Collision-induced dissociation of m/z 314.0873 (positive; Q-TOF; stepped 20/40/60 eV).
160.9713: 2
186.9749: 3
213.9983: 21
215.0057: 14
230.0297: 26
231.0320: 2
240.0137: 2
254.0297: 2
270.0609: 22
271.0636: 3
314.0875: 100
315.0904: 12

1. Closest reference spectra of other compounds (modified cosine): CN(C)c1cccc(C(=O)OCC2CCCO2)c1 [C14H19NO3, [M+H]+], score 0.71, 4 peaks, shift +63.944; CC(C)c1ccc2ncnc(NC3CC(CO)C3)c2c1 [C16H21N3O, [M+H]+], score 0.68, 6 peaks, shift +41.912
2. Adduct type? [M+H]+
3. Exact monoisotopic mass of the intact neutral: 313.0790
4. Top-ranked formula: C13H20BrN3O
5. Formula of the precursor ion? C13H21BrN3O+
6. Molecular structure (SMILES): Cc1nc(C(C)C)nc(NCC2CC(O)C2)c1Br
